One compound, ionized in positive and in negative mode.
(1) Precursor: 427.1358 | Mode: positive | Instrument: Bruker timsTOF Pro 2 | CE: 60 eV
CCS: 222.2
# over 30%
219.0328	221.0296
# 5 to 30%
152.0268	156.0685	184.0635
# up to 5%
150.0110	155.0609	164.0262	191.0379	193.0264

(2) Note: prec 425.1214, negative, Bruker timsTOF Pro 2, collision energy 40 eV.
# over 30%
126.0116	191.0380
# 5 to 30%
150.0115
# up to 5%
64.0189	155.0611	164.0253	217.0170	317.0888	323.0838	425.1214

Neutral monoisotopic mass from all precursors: 426.1285 from 427.1358 as [M+H]+, 426.1287 from 425.1214 as [M-H]-.
1. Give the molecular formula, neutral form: C22H23ClN4OS
2. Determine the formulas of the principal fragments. from the [M-H]- precursor, 191.0380 C10H8ClN2-
3. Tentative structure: n1(-c2cccc(Cl)c2)ncc(C(=O)Nc2ccc(CN3CCSCC3)cc2)c1C
